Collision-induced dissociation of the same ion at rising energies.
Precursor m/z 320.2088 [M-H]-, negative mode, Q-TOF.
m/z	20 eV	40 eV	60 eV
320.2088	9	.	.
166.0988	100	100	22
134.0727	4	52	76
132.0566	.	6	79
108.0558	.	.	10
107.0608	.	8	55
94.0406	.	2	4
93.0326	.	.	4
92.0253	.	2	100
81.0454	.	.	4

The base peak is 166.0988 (C8H12N3O-) when the collision energy is low and 92.0253 (C4H2N3-) when it is high.
FRAGMENTS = 166.0988 C8H12N3O-, 134.0727 C7H8N3-, 132.0566 C7H6N3-, 108.0558 C5H6N3-, 107.0608 C6H7N2-, 92.0253 C4H2N3-
FORMULA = C16H27N5O2
SMILES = COC1CC(c2ncc[nH]2)N(CCC(=O)N2CCN(C)CC2)C1
